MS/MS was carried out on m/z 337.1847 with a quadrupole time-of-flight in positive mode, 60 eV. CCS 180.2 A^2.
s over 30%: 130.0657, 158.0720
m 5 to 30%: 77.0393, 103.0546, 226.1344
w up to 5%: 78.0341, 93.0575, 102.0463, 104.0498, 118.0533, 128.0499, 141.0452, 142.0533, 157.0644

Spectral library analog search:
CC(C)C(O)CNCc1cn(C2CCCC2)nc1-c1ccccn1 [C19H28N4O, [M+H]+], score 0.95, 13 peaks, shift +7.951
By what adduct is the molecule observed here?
[M+H]+
Candidate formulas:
C15H27F2N2O2P (-1.2 ppm), C12H28N6OS2 (+2.4 ppm), C17H22F2N4O (+3.7 ppm), C20H21FN4 (+7.1 ppm); 29 CHNOPSFCl formulas within 10 ppm
Which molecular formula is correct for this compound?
C17H22F2N4O
Note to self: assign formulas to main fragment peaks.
226.1344 C14H16N3+, 130.0657 C9H8N+, 128.0499 C9H6N+, 78.0341 C5H4N+, 77.0393 C3H6FO+
Enter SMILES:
OCC(F)(F)CNCc1cn(C2CCCC2)nc1-c1ccccn1
